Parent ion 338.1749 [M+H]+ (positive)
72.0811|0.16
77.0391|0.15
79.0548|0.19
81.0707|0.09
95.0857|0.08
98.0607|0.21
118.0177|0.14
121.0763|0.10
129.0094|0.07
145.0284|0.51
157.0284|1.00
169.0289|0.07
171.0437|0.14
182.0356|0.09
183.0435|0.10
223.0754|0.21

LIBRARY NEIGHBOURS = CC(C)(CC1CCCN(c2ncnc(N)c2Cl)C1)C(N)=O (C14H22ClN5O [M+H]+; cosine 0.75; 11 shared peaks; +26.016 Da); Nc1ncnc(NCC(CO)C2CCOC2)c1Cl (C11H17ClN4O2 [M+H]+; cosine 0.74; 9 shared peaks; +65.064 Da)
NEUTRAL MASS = 337.1669
FORMULA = C16H24ClN5O
PRECURSOR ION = C16H25ClN5O+
FRAGMENTS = 223.0754 C10H12ClN4+, 171.0437 C6H8ClN4+, 157.0284 C5H6ClN4+, 145.0284 C4H6ClN4+, 98.0607 C5H8NO+, 79.0548 C6H7+, 77.0391 C6H5+, 72.0811 C4H10N+
GROUPS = amide; pyrrolidine; pyrimidine; aryl chloride
SMILES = Nc1ncnc(N2CCCC(CC(=O)N3CCCC3)CC2)c1Cl
INSTRUMENT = Bruker timsTOF Pro 2
COLLISION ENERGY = 60 eV
CCS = 176.4
